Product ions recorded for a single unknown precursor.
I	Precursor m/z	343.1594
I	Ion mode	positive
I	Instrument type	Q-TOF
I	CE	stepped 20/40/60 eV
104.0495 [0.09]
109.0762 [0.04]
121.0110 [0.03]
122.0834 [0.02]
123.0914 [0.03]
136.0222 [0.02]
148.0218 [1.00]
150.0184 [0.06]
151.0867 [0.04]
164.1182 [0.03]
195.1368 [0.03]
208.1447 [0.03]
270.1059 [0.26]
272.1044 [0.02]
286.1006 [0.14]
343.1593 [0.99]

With [M+H]+ as the ion type, we get M = 343.1594 - 1.0073 = 342.1521.
Accurate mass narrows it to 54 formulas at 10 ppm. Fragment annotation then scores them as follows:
C12H21F3N4O4 +1.9 ppm, 84%
C18H22N4OS +2.0 ppm, 96%
C10H18N10O4 +2.6 ppm, 96%
C11H19FN10S +6.5 ppm, 91%
C10H18N10O4 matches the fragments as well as C18H22N4OS; still, the formula is C18H22N4OS (+2.0 ppm, RDBE 10).
Interpretation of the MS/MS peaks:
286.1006 C15H16N3OS+, loss of C3H7N
270.1059 C15H16N3S+, loss of C3H7NO
164.1182 C9H14N3+, loss of C9H9NOS
151.0867 C8H11N2O+, loss of C10H12N2S
148.0218 C8H6NS+, loss of C10H17N3O
123.0914 C7H11N2+, loss of C11H12N2OS
109.0762 C6H9N2+, loss of C12H14N2OS
104.0495 C7H6N+, loss of C11H17N3OS
Which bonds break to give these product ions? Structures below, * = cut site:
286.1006 *OCC(*)c1c(C)nn(Cc2nc3ccccc3s2)c1C
270.1059 *CC(*)c1c(C)nn(Cc2nc3ccccc3s2)c1C
148.0218 *Cc1nc2ccccc2s1
109.0762 *Cn1nc(C)c(*)c1C
Output: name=2-{[3,5-dimethyl-4-(4-methylmorpholin-3-yl)-1H-pyrazol-1-yl]methyl}-1,3-benzothiazole; formula=C18H22N4OS; smiles=Cc1nn(Cc2nc3ccccc3s2)c(C)c1C1COCCN1C
